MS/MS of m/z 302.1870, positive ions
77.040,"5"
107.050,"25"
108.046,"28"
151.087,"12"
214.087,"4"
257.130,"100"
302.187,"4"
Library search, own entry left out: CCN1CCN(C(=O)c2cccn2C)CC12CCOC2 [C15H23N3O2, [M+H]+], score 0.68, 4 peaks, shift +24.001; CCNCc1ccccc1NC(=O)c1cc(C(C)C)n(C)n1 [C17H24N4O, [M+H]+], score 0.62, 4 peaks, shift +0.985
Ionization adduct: [M+H]+
Formula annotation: C17H23N3O2
Formula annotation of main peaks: 257.130 C15H17N2O2+; 214.087 C13H12NO2+; 151.087 C8H11N2O+; 108.046 C6H6NO+; 107.050 C7H7O+; 77.040 C6H5+
Informative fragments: 77.040 = phenyl
Inferred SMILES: CN(C)CCN(Cc1cccc(O)c1)C(=O)c1ccn(C)c1
Molecule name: N-[2-(dimethylamino)ethyl]-N-[(3-hydroxyphenyl)methyl]-1-methyl-1H-pyrrole-3-carboxamide
MS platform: Bruker timsTOF Pro 2
Energy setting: 20/40/60 eV combined
CCS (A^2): 173.5
